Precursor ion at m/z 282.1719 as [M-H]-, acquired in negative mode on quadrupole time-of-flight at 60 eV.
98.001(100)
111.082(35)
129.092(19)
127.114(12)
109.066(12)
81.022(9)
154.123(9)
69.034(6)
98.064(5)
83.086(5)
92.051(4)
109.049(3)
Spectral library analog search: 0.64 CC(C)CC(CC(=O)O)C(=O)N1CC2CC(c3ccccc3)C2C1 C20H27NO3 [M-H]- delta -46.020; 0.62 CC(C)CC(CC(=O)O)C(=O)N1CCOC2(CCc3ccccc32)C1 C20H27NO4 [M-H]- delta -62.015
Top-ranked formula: C15H25NO4
Q: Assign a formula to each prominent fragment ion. 154.123 C9H16NO-, 129.092 C7H13O2-, 111.082 C7H11O-, 109.066 C7H9O-, 98.001 C4H2O3-, 83.086 C6H11-, 81.022 C4H3NO-, 69.034 C4H5O-
Predicted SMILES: CC(C)CC(CC(=O)O)C(=O)N1CCOCC2(CC2)C1
